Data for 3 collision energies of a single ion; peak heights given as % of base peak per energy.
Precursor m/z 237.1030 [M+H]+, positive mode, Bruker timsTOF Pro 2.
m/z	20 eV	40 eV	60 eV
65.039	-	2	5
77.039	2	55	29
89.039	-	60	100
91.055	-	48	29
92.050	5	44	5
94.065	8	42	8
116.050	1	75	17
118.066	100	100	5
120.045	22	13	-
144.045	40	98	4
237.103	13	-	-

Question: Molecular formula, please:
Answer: C15H12N2O
Question: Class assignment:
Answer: Benzenoids > Benzene and substituted derivatives
Question: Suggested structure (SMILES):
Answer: O=C(Nc1ccccc1)c1cc2ccccc2[nH]1
Question: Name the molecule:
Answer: N-Phenyl-1H-indole-2-carboxamide
